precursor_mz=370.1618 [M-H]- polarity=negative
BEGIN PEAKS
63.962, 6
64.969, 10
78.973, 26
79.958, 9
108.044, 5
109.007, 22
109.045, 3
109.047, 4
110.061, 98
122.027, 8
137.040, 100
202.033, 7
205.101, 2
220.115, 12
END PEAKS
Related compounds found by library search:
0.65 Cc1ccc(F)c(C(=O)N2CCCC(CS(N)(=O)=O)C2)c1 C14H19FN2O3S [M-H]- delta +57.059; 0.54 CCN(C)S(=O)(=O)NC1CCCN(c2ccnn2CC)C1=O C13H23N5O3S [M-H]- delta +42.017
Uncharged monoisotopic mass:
371.1679
Formula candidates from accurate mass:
C15H20F3N7O (+2.5 ppm), C17H26FN3O3S (+3.2 ppm), C19H24F3NO3 (-4.7 ppm), C18H19F2N7 (+5.6 ppm); 65 CHNOPSFCl formulas within 10 ppm
Top-ranked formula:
C17H26FN3O3S
Peak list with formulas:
220.115 C13H15FNO-, 110.061 C6H8NO-, 79.958 O3S-, 78.973 HNO2S-, 64.969 HO2S-
Structure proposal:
C(NC(=O)C1CCN(S(=O)(=O)N(C)CC)CC1)c1ccc(C)c(F)c1
Instrument:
Bruker timsTOF Pro 2
CE:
40 eV
CCS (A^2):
187.2
